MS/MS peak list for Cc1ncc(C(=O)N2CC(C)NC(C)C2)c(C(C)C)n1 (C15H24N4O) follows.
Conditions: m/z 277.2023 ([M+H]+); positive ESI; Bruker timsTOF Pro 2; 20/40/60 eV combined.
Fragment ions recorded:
+++ [above 30% of base peak]: 94.0659 [C6H8N+],115.1240 [C6H15N2+],163.0871 [C9H11N2O+],165.1027 [C9H13N2O+],219.1495 [C13H19N2O+],277.2030 [C15H25N4O+] | ++ [5-30%]: 65.0390 [C5H5+],67.0545 [C5H7+],80.0498 [C5H6N+],81.0576 [C5H7N+],96.0811 [C6H10N+],113.1081 [C6H13N2+],122.0607 [C7H8NO+],124.0762 [C7H10NO+],204.1259 [C12H16N2O+],207.1489
CCS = 171.3
